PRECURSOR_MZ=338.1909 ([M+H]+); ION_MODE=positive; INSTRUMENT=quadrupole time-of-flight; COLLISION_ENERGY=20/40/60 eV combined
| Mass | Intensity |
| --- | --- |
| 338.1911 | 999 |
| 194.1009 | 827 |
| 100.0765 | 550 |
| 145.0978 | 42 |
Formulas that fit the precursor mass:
C14H28FN3O3S (+0.2 ppm), C12H22F3N7O (-0.5 ppm), C17H27N3O2S (+3.6 ppm), C15H29FNO4P (+5.3 ppm), C12H28ClN7S (+6.2 ppm); 27 CHNOPSFCl formulas within 10 ppm
Chemical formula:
C17H27N3O2S
Top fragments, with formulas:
194.1009 C11H16NS+; 145.0978 C6H13N2O2+; 100.0765 C5H10NO+
Which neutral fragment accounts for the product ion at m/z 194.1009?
C6H12N2O2
Structure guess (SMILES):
O=C(CN1CCOCC1)NCCc1nc(C2CCCCC2)cs1
